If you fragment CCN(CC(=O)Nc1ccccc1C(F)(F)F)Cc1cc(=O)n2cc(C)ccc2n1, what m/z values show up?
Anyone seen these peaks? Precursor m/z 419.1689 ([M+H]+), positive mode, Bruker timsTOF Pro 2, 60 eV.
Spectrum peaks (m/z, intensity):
**big peaks [>30%]** 92.0498 [C6H6N+], 94.0653 [C6H8N+], 109.0765, 122.0606 [C7H8NO+], 145.0767, 173.0717
**mid-size peaks [5-30%]** 119.0609 [C7H7N2+], 147.0922 [C9H11N2+], 159.0922 [C10H11N2+], 160.0893, 171.0920 [C11H11N2+], 188.0831
CCS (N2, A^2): 196.4
